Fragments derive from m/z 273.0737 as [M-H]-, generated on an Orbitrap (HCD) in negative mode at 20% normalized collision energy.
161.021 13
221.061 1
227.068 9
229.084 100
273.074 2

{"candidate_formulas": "C11H10N6O3 (-1.7 ppm), C9H20FO4PS (+2.1 ppm), C13H13F3O3 (-2.6 ppm); 21 CHNOPSFCl formulas within 5 ppm", "formula": "C13H13F3O3", "neutral_losses": "CO2 (carbon dioxide) to 229.084; CH2O2 (formic acid (or H2O + CO)) to 227.068", "rdbe": "6", "smiles": "O=C(O)C1(c2cccc(C(F)(F)F)c2)CCOCC1"}
